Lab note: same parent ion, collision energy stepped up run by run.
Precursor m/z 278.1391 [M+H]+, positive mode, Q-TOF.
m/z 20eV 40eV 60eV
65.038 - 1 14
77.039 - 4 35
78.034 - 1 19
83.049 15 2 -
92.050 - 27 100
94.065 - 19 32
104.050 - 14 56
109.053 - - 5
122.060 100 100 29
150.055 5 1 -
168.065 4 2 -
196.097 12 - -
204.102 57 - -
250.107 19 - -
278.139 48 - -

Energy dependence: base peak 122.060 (C7H8NO+) at low CE -> 92.050 (C6H6N+) at high CE.
{"fragments": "250.107 C13H16NO4+; 204.102 C12H14NO2+; 196.097 C10H14NO3+; 122.060 C7H8NO+; 104.050 C7H6N+; 94.065 C6H8N+; 92.050 C6H6N+; 83.049 C5H7O+", "formula": "C15H19NO4", "smiles": "C(=O)(Nc1cccc(OCC(=O)OCC)c1)C1CCC1"}
